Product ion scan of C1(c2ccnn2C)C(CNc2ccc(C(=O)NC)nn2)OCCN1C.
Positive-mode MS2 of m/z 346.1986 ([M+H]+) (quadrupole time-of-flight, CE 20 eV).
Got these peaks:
above 30% of base peak: 182.129 [C9H16N3O+], 271.131 [C13H15N6O+], 346.199 [C16H24N7O2+]
5-30%: 125.072 [C6H9N2O+], 165.078 [C7H9N4O+], 194.129 [C10H16N3O+]
below 5%: 86.061 [C4H8NO+], 112.076 [C6H10NO+], 315.158 [C15H19N6O2+]
Ion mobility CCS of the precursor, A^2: 185.2
